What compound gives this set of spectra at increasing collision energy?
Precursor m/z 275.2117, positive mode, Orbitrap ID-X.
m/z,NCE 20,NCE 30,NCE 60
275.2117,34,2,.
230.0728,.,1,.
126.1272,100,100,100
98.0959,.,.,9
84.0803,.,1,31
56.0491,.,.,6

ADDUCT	[M+H]+
FRAGMENTS	126.1272 C8H16N+, 84.0803 C5H10N+
FORMULA	C17H26N2O
CLASS	Amino acids, peptides, and analogues
SMILES	CCCN1CCCCC1C(=O)Nc1c(C)cccc1C
NAME	Ropivacaine
